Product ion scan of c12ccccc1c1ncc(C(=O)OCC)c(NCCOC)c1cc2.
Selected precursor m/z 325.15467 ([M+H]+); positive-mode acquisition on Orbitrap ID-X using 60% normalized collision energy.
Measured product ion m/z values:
178.06493,23 "C13H8N+"
193.08843,24 "C14H11N+"
195.09148,30 "C13H11N2+"
206.08374,26 "C14H10N2+"
207.09155,87 "C14H11N2+"
219.09161,100 "C15H11N2+"
221.07077,34 "C14H9N2O+"
221.10733,82 "C15H13N2+"
235.08666,44 "C15H11N2O+"
247.08647,91 "C16H11N2O+"
253.13354,40 "C16H17N2O+"
279.11316,26 "C17H15N2O2+"
